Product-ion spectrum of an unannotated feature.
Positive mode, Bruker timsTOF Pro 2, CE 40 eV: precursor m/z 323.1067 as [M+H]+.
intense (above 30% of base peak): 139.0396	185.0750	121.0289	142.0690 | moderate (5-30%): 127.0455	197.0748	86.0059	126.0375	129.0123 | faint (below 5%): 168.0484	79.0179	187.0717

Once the [M+H]+ adduct is accounted for, M = 323.1067 - 1.0073 = 322.0994 Da.
71 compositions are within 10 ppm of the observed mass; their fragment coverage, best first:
C12H19FN2O5S -1.4 ppm, 100%
C15H18N2O4S +2.2 ppm, 100%
C10H19ClN6O2S +4.8 ppm, 100%
C9H19N6O3PS +5.4 ppm, 100%
Tie-break: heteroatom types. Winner C15H18N2O4S (+2.2 ppm, RDBE 8); runner-up C12H19FN2O5S needs more element kinds.
Product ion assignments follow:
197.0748 C9H13N2OS+, loss of C6H6O3
185.0750 C8H13N2OS+, loss of C7H6O3
142.0690 C7H12NS+, loss of C8H7NO4
139.0396 C7H7O3+, loss of C8H12N2OS
127.0455 C6H9NS+, loss of C9H10NO4
121.0289 C7H5O2+, loss of C8H14N2O2S
86.0059 C3H4NS+, loss of C12H15NO4
The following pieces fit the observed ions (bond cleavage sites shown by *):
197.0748 *CNC(=O)c1scnc1C(C)(C)C
185.0750 *NC(=O)c1scnc1C(C)(C)C
142.0690 *c1scnc1C(C)(C)C
139.0396 *Cc1cc(C(=O)O)c(C)o1
Pretty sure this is Cc1oc(CNC(=O)c2scnc2C(C)(C)C)cc1C(=O)O - formula checks out as C15H18N2O4S.
